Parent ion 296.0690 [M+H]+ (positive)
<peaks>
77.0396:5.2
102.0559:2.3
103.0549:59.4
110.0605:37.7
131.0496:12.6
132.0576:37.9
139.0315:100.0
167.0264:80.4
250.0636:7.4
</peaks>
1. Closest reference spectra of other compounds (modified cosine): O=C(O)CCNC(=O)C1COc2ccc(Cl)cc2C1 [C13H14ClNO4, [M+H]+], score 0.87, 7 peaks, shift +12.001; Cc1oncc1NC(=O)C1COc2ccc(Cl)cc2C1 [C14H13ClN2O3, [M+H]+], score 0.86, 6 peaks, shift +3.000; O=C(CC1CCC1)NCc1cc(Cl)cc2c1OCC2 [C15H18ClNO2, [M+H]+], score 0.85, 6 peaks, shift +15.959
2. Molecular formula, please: C14H14ClNO4
3. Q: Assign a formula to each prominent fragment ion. 250.0636 C13H13ClNO2+, 167.0264 C9H8ClO+, 139.0315 C8H8Cl+, 131.0496 C9H7O+, 110.0605 C6H8NO+, 103.0549 C8H7+, 77.0396 C6H5+
4. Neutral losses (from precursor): CH2O2 (formic acid (or H2O + CO)) to 250.0636
5. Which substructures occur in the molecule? carboxylic acid; amide; benzene ring; aryl chloride
6. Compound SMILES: O=C(NC1(C(=O)O)CC1)C1COc2ccc(Cl)cc2C1
7. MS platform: Bruker timsTOF Pro 2
8. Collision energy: 40 eV
9. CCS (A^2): 162.3
